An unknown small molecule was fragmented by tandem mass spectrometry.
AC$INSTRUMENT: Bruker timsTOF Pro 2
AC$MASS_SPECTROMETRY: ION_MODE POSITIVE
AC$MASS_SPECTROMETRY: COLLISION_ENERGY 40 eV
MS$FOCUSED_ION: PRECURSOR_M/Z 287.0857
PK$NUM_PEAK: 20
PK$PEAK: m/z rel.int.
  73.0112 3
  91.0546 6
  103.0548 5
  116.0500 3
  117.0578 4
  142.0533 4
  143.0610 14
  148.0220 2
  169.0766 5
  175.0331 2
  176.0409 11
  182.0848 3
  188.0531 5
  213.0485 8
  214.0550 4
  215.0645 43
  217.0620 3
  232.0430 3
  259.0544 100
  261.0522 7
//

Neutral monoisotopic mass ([M+H]+): 287.0857 - 1.0073 = 286.0784 Da
43 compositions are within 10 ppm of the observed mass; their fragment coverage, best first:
C15H14N2O2S +2.9 ppm, 94%
C14H16ClFO3 +4.3 ppm, 74%
C9H13F3N2O5 +2.7 ppm, 73%
C7H18N4O4S2 +5.2 ppm, 70%
Looks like C15H14N2O2S is the answer: fragments fit, +2.9 ppm, RDBE 10.
Fragment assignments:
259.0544 C13H11N2O2S+, loss of ethylene (C2H4)
215.0645 C12H11N2S+, loss of C3H4O2
214.0550 C12H10N2S+, loss of C3H5O2
213.0485 C12H9N2S+, loss of C3H6O2 (methyl acetate or propionic acid)
Annotation: c1(-c2ccccc2)cn2c(C)c(C(=O)OCC)sc2n1, C15H14N2O2S
